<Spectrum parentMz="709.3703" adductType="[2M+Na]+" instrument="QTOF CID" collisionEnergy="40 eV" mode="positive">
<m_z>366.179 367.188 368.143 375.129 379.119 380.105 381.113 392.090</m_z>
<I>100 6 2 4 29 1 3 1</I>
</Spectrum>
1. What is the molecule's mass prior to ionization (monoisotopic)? 343.1896
2. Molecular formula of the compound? C19H25N3O3
3. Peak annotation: 366.179 C19H25N3NaO3+
